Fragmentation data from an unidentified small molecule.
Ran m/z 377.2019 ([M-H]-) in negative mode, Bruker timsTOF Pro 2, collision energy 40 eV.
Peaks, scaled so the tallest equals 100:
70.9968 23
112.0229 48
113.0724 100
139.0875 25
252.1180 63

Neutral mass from [M-H]-: 377.2019 + 1.0073 = 378.2092 Da.
Of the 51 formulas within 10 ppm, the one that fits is C19H30N4O2S (+0.6 ppm, RDBE 7).
Key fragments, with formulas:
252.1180 C12H18N3OS-, loss of C7H11NO
139.0875 C7H11N2O-, loss of C12H18N2OS
113.0724 C5H9N2O-, loss of C14H20N2OS
112.0229 C5H6NS-, loss of C14H23N3O2
Fragment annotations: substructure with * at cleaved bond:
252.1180 *N1CCCC1C(=O)NC(C)c1sc(C)nc1C
112.0229 *c1sc(C)nc1C
What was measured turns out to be Cc1nc(C)c(C(C)NC(=O)C2CCCN2C(=O)NC2CCCCC2)s1, i.e. C19H30N4O2S.
